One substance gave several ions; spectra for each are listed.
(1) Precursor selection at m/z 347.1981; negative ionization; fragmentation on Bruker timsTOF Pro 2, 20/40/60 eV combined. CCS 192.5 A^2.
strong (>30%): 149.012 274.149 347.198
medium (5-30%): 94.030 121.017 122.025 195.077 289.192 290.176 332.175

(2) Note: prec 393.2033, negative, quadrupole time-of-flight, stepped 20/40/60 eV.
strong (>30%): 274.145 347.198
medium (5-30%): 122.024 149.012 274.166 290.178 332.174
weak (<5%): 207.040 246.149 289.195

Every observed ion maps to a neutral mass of 348.2054 from 347.1981 as [M-H]-; 348.2051 from 393.2033 as [M+HCOO]-.
Formula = C19H28N2O4
Fragments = from the [M+HCOO]- precursor, 347.198 C19H27N2O4-; 332.174 C18H24N2O4-; 290.178 C17H24NO3-; 274.145 C16H20NO3-; 207.040 C9H7N2O4-
Smiles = COc1ccc(NC(=O)CC(C)C2CCCCC2)cc1OCC(N)=O
